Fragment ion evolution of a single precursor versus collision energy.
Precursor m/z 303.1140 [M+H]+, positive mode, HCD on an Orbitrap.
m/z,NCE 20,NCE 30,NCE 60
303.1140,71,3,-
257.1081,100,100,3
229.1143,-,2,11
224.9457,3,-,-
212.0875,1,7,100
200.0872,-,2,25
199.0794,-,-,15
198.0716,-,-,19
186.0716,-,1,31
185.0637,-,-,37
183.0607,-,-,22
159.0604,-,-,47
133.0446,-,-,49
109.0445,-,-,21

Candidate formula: C16H15FN2O3. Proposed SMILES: O=C(NCCCc1cccc(F)c1)c1ccnc(C(=O)O)c1.
